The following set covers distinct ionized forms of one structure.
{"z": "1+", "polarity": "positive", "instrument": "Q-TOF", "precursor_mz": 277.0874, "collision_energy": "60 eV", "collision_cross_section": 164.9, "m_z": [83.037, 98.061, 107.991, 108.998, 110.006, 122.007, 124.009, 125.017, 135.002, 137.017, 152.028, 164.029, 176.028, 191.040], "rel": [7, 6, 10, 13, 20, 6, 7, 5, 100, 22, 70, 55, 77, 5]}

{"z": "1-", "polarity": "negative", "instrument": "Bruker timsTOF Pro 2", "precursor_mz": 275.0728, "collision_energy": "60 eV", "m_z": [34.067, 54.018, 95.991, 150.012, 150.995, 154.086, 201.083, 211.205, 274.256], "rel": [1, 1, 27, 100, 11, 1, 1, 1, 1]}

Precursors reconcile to 276.0801 from 277.0874 as [M+H]+; 276.0801 from 275.0728 as [M-H]-.
Question: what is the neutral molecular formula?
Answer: C11H12N6OS
Question: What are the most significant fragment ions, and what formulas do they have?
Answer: from the [M+H]+ precursor, 164.029 C7H6N3S+, 152.028 C6H6N3S+, 137.017 C6H5N2S+, 135.002 C6H3N2S+
Question: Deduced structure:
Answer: COCc1nnc(CNc2ncnc3sccc23)[nH]1
